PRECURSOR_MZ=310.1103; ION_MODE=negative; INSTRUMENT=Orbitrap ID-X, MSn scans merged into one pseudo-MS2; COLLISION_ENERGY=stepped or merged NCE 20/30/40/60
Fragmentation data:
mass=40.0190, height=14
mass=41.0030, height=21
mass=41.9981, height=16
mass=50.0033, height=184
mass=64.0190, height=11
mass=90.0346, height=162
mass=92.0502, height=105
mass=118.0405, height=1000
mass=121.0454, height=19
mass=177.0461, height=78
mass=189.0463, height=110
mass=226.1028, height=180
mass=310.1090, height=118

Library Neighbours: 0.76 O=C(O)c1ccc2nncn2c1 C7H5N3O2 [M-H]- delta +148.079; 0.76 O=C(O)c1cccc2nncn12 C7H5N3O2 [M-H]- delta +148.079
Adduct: [M-H]-
Formula: C16H14FN5O
Fragments: 118.0405 C6H4N3-
Groups: amide; benzene ring; aryl fluoride
Smiles: CC(=NNC(=O)Cn1nc2ccccc2n1)c1ccc(F)cc1
